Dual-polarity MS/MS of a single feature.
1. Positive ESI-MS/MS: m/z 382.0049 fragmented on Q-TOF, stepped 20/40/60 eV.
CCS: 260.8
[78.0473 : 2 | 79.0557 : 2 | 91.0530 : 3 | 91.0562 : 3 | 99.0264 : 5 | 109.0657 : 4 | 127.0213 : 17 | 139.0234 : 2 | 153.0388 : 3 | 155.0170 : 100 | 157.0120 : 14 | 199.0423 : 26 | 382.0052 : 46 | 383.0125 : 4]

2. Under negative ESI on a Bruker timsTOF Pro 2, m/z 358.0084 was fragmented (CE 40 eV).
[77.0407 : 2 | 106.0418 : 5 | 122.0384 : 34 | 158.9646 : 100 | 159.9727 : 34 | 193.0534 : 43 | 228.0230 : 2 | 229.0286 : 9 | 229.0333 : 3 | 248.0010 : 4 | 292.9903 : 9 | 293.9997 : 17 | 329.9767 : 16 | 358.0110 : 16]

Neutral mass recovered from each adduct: 359.0157 from 382.0049 as [M+Na]+; 359.0157 from 358.0084 as [M-H]-.
Identify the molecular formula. C15H15Cl2NO3S
Major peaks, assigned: from the [M-H]- precursor, 329.9767 C13H10Cl2NO3S-; 293.9997 C13H9ClNO3S-; 292.9903 C13H8ClNO3S-; 159.9727 C6H4Cl2N-; 158.9646 C6H3Cl2N-
Give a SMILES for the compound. c1cc(Cl)cc(NS(=O)(=O)c2cc(C)ccc2OCC)c1Cl
